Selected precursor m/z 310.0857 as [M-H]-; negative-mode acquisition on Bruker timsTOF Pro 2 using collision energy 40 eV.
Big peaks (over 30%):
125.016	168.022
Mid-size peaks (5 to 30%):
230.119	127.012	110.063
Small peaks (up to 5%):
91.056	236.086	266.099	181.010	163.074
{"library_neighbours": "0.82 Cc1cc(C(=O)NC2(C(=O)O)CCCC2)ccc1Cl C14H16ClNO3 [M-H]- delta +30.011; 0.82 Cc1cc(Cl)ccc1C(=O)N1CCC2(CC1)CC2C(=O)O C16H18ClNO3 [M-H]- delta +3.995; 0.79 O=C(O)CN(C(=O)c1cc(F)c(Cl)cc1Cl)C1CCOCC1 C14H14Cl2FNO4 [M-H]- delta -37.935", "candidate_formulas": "C15H18ClNO4 (+1.7 ppm), C17H9N7 (+3.3 ppm), C16H13N3O4 (+7.6 ppm); 50 CHNOPSFCl formulas within 10 ppm", "formula": "C15H18ClNO4", "smiles": "Cc1cc(C(=O)NC(C(=O)O)C2CCOCC2)ccc1Cl", "name": "2-[(4-chloro-3-methylphenyl)formamido]-2-(oxan-4-yl)acetic acid"}
